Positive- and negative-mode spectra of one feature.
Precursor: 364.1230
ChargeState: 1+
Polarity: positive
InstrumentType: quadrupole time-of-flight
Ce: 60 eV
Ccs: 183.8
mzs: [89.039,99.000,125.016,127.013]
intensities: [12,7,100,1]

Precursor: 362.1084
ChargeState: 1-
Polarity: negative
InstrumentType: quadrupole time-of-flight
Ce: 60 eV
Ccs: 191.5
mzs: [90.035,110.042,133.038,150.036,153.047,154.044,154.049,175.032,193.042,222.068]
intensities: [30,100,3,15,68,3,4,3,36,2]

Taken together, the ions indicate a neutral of 363.1157 from 364.1230 as [M+H]+, 363.1157 from 362.1084 as [M-H]-.
Formula: C18H19ClFN3O2
Fragments: from the [M+H]+ precursor, 125.016 C7H6Cl+, 89.039 C7H5+
Smiles: CCN(CC(=O)Nc1ccc(F)c(C(N)=O)c1)Cc1ccc(Cl)cc1
Name: 5-(2-{[(4-chlorophenyl)methyl](ethyl)amino}acetamido)-2-fluorobenzamide
